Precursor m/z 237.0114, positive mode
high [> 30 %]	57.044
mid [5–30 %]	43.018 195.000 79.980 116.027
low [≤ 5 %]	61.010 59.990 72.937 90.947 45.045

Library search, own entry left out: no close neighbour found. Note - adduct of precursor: [M+H]+. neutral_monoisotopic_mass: 236.0038. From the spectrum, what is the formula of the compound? C5H8N4O3S2. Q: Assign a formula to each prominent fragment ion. 195.000 C3H7N4O2S2+, 79.980 H2NO2S+, 43.018 C2H3O+. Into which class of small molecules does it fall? Azoles / Thiadiazoles. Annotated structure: CC(=O)N=c1sc(S(N)(=O)=O)nn1C. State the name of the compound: methazolamide. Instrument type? Orbitrap ID-X. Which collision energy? NCE 60%.
